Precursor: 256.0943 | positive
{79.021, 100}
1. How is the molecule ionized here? [M+Na]+
2. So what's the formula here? C13H15NO3
3. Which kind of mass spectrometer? Orbitrap ID-X
4. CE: NCE 60%
